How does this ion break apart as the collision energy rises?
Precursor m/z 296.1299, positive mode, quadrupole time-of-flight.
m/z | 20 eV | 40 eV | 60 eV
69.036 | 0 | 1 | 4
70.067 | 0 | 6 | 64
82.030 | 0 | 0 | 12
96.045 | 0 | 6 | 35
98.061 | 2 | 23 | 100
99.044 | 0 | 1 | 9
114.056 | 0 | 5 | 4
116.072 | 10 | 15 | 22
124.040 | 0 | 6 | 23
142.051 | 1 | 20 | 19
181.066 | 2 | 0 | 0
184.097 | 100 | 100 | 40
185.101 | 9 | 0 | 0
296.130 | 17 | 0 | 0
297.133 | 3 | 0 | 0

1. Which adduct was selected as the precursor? [M+H]+
2. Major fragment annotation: 116.072 C5H10NO2+; 98.061 C5H8NO+; 70.067 C4H8N+
3. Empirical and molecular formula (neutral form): C15H18FNO4
4. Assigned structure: O=C(O)C1CCN(C(=O)CCCOc2cccc(F)c2)C1
